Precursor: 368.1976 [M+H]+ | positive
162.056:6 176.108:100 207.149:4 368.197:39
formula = C21H25N3O3
rdbe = 11
smiles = CN(Cc1ccccc1N1CCOCC1)C(=O)CNC(=O)c1ccccc1
name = N-methyl-N-{[2-(morpholin-4-yl)phenyl]methyl}-2-(phenylformamido)acetamide
instrument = Bruker timsTOF Pro 2
collision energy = 20 eV
ccs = 181.1
